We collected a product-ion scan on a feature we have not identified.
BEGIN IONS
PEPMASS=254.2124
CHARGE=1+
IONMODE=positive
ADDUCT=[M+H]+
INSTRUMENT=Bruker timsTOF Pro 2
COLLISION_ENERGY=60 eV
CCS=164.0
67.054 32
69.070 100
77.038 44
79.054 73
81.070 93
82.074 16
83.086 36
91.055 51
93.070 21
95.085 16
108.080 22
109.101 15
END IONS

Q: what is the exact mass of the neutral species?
253.2042
Precursor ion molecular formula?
C15H28NO2+
Base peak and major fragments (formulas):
91.055 C7H7+; 81.070 C6H9+; 79.054 C6H7+; 77.038 C6H5+; 69.070 C5H9+
Product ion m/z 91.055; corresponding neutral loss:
C8H21NO2
Determine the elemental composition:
C15H27NO2
Anyone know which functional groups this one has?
amide; alcohol
What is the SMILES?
CC1CC(C(=O)N2CC(C(C)O)C2)CC(C)(C)C1
Record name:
1-[1-(3,3,5-trimethylcyclohexanecarbonyl)azetidin-3-yl]ethan-1-ol
